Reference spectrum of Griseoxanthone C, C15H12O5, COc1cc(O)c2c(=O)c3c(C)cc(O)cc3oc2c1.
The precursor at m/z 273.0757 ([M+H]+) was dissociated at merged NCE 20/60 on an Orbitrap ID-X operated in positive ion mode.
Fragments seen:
strong (>30%): 273.0758 [C15H13O5+] 230.0579 [C13H10O4+]
medium (5-30%): 229.0501 [C13H9O4+] 212.0472 [C13H8O3+]
weak (<5%): 258.0526 [C14H10O5+] 213.0551 [C13H9O3+] 202.0627 201.0549 [C12H9O3+]
